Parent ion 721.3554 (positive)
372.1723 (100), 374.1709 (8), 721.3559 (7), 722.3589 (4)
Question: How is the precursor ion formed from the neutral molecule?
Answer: [2M+Na]+
Question: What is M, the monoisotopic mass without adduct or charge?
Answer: 349.1824
Question: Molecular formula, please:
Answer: C18H27N3O2S
Question: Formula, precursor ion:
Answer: C36H54N6NaO4S2+
Question: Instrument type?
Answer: Bruker timsTOF Pro 2
Question: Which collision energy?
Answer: 20 eV
Question: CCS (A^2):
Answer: 269.1
